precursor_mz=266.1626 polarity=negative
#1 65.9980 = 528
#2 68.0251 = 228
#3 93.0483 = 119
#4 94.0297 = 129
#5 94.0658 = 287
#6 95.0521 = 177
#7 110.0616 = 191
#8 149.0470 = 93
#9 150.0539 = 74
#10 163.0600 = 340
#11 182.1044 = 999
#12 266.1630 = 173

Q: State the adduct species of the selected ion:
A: [M-H]-
Q: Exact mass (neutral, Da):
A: 267.1695
Q: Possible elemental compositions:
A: C12H21N5O2 (+1.3 ppm), C7H22ClN9 (+4.5 ppm), C10H26N3O3P (-4.9 ppm), C11H25NO6 (+6.3 ppm); 6 CHNOPSFCl formulas within 10 ppm
Q: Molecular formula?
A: C12H21N5O2
Q: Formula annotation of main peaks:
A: 182.1044 C7H12N5O-, 94.0658 C6H8N-, 68.0251 C2H2N3-
Q: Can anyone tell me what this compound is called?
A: N-[2-(dimethylamino)ethyl]-N-[(oxolan-2-yl)methyl]-1H-1,2,3-triazole-4-carboxamide
Q: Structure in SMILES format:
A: CN(C)CCN(CC1CCCO1)C(=O)c1c[nH]nn1
Q: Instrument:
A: Bruker timsTOF Pro 2
Q: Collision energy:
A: 40 eV
Q: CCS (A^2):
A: 168.3
